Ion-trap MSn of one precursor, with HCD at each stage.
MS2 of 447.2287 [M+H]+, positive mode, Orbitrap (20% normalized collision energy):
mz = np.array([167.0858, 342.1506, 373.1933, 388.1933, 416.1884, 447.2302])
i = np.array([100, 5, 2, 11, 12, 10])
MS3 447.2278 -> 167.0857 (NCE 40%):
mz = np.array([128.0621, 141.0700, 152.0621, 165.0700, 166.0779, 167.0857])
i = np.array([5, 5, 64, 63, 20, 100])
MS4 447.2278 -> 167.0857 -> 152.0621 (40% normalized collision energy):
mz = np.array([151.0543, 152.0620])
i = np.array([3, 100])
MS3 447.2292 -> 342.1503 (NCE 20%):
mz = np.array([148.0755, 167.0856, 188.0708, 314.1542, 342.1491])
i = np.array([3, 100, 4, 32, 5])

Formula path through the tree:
C27H31N2O4+ -(C14H20N2O4)-> C13H11+ -(CH3)-> C12H8+
C27H31N2O4+ -(C4H11NO2)-> C23H20NO2+
Q: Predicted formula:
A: C27H30N2O4
Q: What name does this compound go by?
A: Fumarate hydratase-IN-1
Q: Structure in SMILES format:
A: CCOC(=O)C12CCCC=C1N(Cc1ccc(-c3ccccc3)cc1)C(=O)C2CC(=O)NC
